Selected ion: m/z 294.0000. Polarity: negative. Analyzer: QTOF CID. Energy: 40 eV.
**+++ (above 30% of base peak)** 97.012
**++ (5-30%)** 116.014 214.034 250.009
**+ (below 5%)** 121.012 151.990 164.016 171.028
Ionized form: [M-H]-. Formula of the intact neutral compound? C13H10ClNO3S. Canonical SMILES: C(=O)(Nc1ccc(C(=O)O)c(Cl)c1)c1cscc1C.
